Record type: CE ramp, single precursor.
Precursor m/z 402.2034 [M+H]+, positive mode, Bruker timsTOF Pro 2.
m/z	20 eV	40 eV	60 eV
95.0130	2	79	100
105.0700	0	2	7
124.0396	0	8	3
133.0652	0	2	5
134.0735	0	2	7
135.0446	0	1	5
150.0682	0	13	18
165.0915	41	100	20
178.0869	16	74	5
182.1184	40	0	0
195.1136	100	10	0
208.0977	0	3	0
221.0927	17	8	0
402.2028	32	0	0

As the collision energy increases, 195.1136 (C10H15N2O2+) gives way to 95.0130 (C5H3O2+) as the dominant ion.
What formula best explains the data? C21H27N3O5
Any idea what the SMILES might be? COc1ccc(CCNC(=O)NC2CCN(C(=O)c3ccoc3)CC2)cc1OC
Which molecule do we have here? 3-[2-(3,4-dimethoxyphenyl)ethyl]-1-[1-(furan-3-carbonyl)piperidin-4-yl]urea
